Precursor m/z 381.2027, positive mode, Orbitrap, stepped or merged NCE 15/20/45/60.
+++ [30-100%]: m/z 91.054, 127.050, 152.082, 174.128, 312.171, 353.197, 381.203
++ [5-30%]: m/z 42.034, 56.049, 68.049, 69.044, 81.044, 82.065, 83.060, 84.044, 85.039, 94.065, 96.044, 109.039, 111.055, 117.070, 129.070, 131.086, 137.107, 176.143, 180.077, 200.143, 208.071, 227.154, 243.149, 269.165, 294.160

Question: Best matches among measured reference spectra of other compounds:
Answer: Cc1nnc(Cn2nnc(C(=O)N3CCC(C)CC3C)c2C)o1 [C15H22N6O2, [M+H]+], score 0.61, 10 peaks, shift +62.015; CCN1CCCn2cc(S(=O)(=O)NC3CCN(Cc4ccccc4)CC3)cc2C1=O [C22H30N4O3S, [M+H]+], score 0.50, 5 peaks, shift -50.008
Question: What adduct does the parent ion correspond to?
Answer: [M+H]+
Question: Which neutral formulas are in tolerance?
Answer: C18H34FO3PS (+1.0 ppm), C12H25F5N6O2 (-1.3 ppm), C20H24N6O2 (-1.7 ppm), C17H33FN2O2S2 (-3.5 ppm), C18H37O2PS2 (-4.8 ppm); 34 CHNOPSFCl formulas within 5 ppm
Question: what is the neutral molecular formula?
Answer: C20H24N6O2
Question: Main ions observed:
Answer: 176.143 C12H18N+, 174.128 C12H16N+, 91.054 C7H7+, 82.065 C5H8N+, 56.049 C3H6N+
Question: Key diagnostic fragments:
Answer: 91.054 = benzyl/tropylium
Question: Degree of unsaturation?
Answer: 12
Question: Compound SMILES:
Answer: Cc1nnc(Cn2nnc(C(=O)N3CCC(Cc4ccccc4)CC3)c2C)o1
Question: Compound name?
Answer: 4-benzyl-1-{5-methyl-1-[(5-methyl-1,3,4-oxadiazol-2-yl)methyl]-1H-1,2,3-triazole-4-carbonyl}piperidine
